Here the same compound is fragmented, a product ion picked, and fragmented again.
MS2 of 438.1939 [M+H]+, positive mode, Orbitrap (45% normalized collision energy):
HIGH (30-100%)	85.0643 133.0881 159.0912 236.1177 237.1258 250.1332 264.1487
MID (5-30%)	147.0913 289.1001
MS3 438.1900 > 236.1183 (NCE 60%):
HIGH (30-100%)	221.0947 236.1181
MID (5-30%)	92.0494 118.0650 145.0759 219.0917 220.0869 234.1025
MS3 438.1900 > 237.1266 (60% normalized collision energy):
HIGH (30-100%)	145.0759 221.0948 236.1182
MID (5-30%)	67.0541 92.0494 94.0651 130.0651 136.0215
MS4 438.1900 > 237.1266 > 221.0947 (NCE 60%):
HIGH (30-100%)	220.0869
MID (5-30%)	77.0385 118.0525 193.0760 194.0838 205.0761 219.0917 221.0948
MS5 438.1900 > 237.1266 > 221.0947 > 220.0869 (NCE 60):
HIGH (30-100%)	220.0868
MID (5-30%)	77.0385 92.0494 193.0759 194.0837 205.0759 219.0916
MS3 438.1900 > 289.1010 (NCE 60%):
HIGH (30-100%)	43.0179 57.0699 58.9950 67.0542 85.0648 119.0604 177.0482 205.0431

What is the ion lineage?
C23H28N5O2S+ -(C8H14N2O2S)-> C15H14N3+
What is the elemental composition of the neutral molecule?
C23H27N5O2S
What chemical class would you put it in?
Benzene and substituted derivatives / Sulfanilides
Chemical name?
1-ETHYL-N-{3-[2-(1-PROPYL-1H-1,3-BENZODIAZOL-2-YL)ETHYL]PHENYL}-1H-PYRAZOLE-4-SULFONAMIDE
In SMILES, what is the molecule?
CCCn1c(CCc2cccc(NS(=O)(=O)c3cnn(CC)c3)c2)nc2ccccc21
